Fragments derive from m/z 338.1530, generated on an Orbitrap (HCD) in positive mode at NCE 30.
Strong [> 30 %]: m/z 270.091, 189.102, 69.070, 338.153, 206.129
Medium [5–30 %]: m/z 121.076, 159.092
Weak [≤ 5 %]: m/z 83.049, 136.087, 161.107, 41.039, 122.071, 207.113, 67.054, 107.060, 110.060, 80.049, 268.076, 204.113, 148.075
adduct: [M+H]+
neutral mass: 337.1460
precursor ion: C16H24N3O3S+
fragments: 270.091 C11H16N3O3S+, 189.102 C11H13N2O+, 159.092 C10H11N2+, 121.076 C7H9N2+, 69.070 C5H9+
formula: C16H23N3O3S
rdbe: 7
groups: aniline nitrogen; sulfonamide; pyridine; pyrrolidine
smiles: CC1CC(NS(=O)(=O)c2cccc(N3CC4COCC4C3)n2)C1
